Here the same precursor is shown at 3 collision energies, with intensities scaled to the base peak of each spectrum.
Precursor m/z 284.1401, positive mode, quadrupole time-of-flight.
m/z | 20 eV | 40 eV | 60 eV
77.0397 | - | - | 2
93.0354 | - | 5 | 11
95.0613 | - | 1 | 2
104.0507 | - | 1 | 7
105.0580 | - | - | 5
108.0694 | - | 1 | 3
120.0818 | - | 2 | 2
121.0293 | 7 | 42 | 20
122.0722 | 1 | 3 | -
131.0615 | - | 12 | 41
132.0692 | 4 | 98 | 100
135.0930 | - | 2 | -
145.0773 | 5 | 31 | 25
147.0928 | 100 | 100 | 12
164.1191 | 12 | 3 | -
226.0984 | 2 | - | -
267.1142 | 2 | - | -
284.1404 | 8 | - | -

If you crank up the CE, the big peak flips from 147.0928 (C9H11N2+) to 132.0692 (C8H8N2+).
What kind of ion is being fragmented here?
[M+H]+
List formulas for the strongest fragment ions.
164.1191 C9H14N3+, 147.0928 C9H11N2+, 145.0773 C9H9N2+, 132.0692 C8H8N2+, 131.0615 C8H7N2+, 121.0293 C7H5O2+, 93.0354 C6H5O+
Anyone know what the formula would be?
C16H17N3O2
Top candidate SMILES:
Cc1ccnc(C(NC(=O)c2ccccc2O)C2CC2)n1
